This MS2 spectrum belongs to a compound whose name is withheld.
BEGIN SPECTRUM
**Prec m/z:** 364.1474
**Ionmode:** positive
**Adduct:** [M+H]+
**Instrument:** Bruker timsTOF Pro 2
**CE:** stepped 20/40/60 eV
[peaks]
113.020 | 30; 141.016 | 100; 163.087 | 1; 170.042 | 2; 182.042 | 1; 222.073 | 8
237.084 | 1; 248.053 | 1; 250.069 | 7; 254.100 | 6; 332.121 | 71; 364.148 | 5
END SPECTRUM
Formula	C18H19F2N3O3
Smiles	COC1(c2nc(C3CC3)no2)CCN(C(=O)c2cc(F)cc(F)c2)CC1
